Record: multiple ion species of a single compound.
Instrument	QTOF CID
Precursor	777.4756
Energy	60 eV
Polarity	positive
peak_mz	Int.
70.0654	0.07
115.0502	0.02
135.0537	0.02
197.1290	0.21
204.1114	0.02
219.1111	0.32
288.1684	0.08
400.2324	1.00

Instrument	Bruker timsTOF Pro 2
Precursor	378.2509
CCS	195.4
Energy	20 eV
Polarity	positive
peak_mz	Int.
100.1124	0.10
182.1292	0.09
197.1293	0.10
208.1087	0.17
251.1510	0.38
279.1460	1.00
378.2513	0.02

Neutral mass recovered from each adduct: 377.2432 from 777.4756 as [2M+Na]+, 377.2436 from 378.2509 as [M+H]+.
Q: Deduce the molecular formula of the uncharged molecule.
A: C19H31N5O3
Q: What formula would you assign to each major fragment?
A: from the [M+H]+ precursor, 279.1460 C13H19N4O3+; 251.1510 C12H19N4O2+; 208.1087 C10H14N3O2+; 197.1293 C10H17N2O2+; 100.1124 C6H14N+
Q: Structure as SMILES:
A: CC(NC(=O)N1CCCC1c1noc(C(C)C)n1)C(=O)N1CCCCC1C
